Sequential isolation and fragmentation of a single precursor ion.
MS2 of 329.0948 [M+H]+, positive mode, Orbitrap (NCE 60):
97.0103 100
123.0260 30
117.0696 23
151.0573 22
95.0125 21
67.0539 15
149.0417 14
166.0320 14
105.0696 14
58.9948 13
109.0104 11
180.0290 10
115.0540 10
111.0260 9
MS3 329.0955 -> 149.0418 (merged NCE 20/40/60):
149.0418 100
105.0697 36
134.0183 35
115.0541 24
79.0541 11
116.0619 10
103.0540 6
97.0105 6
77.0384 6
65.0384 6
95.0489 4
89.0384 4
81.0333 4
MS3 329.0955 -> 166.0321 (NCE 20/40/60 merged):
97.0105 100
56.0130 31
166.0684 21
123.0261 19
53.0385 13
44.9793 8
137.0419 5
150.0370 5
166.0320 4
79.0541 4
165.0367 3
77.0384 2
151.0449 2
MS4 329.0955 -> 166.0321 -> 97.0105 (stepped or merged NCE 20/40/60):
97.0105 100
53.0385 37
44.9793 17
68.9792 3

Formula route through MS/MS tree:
C17H17N2O3S+ -(C8H8N2O3)-> C9H9S+
C17H17N2O3S+ -(C9H9NO2)-> C8H8NOS+ -(C3H3NO)-> C5H5S+
Q: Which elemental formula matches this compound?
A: C17H16N2O3S
Q: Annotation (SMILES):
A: O=C(c1cc(-c2ccco2)on1)N1CCC(c2cccs2)CC1
